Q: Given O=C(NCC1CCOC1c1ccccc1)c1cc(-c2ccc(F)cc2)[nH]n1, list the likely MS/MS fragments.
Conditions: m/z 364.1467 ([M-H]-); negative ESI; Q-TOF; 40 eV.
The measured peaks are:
MAJOR [> 30 %]: 120.0254; 161.0518. MODERATE [5–30 %]: 141.0453; 364.1476. MINOR [≤ 5 %]: 100.0195.
